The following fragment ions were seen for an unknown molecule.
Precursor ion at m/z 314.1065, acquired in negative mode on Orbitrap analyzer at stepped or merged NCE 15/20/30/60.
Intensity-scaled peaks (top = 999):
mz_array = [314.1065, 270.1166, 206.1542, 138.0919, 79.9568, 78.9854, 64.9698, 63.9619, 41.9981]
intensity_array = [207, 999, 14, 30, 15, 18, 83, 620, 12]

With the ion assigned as [M-H]-, the free molecule has mass 314.1065 + 1.0073 = 315.1138.
Searched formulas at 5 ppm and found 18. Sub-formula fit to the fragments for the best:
C14H21NO5S -0.8 ppm, 100%
C9H22ClN5O3S +1.9 ppm, 99%
C8H22N5O4PS +2.4 ppm, 100%
Fragment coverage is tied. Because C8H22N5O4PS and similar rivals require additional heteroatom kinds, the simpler C14H21NO5S is chosen (-0.8 ppm; RDBE 5).
Product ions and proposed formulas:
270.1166 C13H20NO3S-, loss of carbon dioxide (CO2)
138.0919 C8H12NO-, loss of C6H8O4S
64.9698 HO2S-, loss of C14H19NO3
63.9619 O2S-, loss of C14H20NO3
Parts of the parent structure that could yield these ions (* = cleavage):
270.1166 *C1(C(=O)NCC2CCS(=O)(=O)C2)CC2(CCC2)C1
138.0919 *NC(=O)C1(*)CC2(CCC2)C1
The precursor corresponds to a C14H21NO5S species with structure O=C(O)C1(C(=O)NCC2CCS(=O)(=O)C2)CC2(CCC2)C1.
